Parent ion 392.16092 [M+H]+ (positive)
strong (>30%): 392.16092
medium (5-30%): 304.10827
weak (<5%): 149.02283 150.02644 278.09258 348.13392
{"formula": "C22H21N3O4", "smiles": "c1cc(C#C)cc(Nc2ncnc3cc4c(cc23)OCCOCCOCCO4)c1", "name": "Icotinib", "instrument": "Orbitrap ID-X", "collision_energy": "NCE 20%"}
